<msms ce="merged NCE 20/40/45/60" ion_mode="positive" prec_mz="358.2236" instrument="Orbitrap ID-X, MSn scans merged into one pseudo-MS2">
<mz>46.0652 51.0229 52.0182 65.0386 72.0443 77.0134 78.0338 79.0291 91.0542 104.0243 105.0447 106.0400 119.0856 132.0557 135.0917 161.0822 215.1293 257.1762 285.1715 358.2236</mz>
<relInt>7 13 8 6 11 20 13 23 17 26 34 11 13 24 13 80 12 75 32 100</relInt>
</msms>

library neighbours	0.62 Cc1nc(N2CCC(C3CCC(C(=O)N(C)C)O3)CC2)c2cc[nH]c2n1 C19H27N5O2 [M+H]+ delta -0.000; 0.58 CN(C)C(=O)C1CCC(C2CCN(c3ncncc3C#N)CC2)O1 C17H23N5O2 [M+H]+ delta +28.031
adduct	[M+H]+
neutral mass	357.2165
formula	C19H27N5O2
fragments	285.1715 C16H21N4O+, 257.1762 C15H21N4+, 161.0822 C8H9N4+, 132.0557 C7H6N3+, 119.0856 C9H11+, 105.0447 C6H5N2+, 104.0243 C5H2N3+, 91.0542 C7H7+
rdbe	9
smiles	CCc1nc(C#N)cc(N2CCC(C3CCC(C(=O)N(C)C)O3)CC2)n1
